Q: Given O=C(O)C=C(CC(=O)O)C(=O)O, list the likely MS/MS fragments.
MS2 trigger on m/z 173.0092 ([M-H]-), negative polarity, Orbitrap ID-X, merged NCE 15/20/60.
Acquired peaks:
(173.0085 56) [C6H5O6-] (129.0189 410) [C5H5O4-] (111.0084 107) [C5H3O3-]
(85.0291 1000) [C4H5O2-]
